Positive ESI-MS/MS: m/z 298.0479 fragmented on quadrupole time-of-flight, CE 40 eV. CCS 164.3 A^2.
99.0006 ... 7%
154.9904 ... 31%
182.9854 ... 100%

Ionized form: [M+H]+
Which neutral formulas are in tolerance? C13H12ClNO5 (+0.8 ppm), C10H14F2NO3PS (+2.1 ppm), C11H11N3O5S (-4.4 ppm); 58 CHNOPSFCl formulas within 10 ppm
Formula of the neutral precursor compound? C13H12ClNO5
Which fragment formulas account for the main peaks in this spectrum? 182.9854 C8H4ClO3+; 154.9904 C7H4ClO2+; 99.0006 C5H4Cl+
Equivalents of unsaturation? 8
What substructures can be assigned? carboxylic acid; amide; benzene ring; pyrrolidine; aryl chloride
Predicted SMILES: c1(C(=O)N2CCC(C(=O)O)C2)cc(Cl)c2c(c1)OCO2
